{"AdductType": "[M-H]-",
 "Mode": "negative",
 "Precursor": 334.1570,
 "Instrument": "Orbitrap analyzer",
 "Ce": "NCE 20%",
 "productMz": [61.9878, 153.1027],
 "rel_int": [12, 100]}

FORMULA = C17H22FN3O3
PRECURSOR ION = C17H21FN3O3-
FRAGMENTS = 153.1027 C8H13N2O-
SMILES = COc1ccc(CNC(=O)N2CCCC2C(=O)NC2CC2)cc1F
